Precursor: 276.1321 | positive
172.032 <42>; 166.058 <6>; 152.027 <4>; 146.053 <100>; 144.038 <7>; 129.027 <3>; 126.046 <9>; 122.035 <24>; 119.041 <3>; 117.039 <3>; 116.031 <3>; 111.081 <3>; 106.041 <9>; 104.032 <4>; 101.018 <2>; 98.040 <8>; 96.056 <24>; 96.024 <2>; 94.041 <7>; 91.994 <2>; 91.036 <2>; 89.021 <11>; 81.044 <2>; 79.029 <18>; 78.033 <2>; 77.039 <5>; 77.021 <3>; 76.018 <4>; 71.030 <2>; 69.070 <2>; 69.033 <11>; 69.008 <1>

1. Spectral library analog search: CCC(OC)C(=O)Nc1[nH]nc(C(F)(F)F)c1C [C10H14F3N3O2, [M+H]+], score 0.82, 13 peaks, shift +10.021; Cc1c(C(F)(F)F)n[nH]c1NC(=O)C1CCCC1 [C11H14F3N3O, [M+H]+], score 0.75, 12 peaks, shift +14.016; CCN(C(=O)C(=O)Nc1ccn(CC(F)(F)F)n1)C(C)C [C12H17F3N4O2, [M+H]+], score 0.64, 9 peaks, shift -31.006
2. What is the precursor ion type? [M+H]+
3. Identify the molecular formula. C12H16F3N3O
4. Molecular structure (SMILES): Cc1c(C(F)(F)F)n[nH]c1NC(=O)CC(C)C1CC1
5. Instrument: Bruker timsTOF Pro 2
6. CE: 60 eV
7. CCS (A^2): 159.5
